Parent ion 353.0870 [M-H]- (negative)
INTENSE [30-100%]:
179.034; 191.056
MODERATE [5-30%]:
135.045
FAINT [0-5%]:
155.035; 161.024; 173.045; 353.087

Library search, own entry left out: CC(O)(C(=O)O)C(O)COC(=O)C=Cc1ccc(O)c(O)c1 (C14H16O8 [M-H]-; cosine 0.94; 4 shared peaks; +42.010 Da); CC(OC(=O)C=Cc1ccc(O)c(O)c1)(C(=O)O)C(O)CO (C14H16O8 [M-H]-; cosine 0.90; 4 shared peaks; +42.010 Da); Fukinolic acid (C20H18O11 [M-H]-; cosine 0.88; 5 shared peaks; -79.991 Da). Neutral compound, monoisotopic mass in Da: 354.0951. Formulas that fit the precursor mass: C11H12F2N10S (+2.1 ppm), C16H18O9 (-2.3 ppm), C10H17ClF2N8S (-3.0 ppm), C11H17F6N2O2P (+3.1 ppm), C20H18O4S (+4.8 ppm); 56 CHNOPSFCl formulas within 5 ppm. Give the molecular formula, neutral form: C16H18O9. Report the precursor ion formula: C16H17O9-. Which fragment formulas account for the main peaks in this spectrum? 191.056 C7H11O6-, 179.034 C9H7O4-, 173.045 C7H9O5-, 161.024 C9H5O3-, 135.045 C8H7O2-. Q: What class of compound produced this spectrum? Organic oxygen compounds > Organooxygen compounds > Alcohols and polyols. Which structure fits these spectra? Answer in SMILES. O=C(C=Cc1ccc(O)c(O)c1)OC1CC(O)(C(=O)O)CC(O)C1O. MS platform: Orbitrap ID-X. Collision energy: NCE 30%.
